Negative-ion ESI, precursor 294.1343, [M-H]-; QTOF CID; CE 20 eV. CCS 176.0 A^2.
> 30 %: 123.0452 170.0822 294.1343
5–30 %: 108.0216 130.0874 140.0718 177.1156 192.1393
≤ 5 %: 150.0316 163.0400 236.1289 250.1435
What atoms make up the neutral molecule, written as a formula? C15H21NO5. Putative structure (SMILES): O=C(COc1ccc(OC)cc1)NC(CC(C)C)C(=O)O.
